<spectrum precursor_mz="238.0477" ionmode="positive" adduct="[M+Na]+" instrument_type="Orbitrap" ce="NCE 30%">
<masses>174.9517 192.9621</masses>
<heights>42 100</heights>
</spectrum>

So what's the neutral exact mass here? 215.0582. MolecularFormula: C12H9NO3. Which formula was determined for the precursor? C12H9NNaO3+.
